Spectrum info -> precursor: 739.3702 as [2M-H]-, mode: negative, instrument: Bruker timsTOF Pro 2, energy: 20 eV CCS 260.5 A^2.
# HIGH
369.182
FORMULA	C21H26N2O4
PRECURSOR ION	C42H51N4O8-
FRAGMENTS	369.182 C21H25N2O4-
